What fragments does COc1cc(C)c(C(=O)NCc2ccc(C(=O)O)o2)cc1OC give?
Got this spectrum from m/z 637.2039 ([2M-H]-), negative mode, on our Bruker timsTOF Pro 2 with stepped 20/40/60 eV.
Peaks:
         m/e    Intensity          Ion
======================================
    122.0251          3.7     C6H4NO2-
    194.0828         17.6   C10H12NO3-
    215.0953          2.1   C13H13NO2-
    241.0744          3.7
    244.0621         27.9   C13H10NO4-
    258.0776          2.5   C14H12NO4-
    274.1092         52.7   C15H16NO4-
    318.0983        100.0   C16H16NO6-
CCS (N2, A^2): 246.2
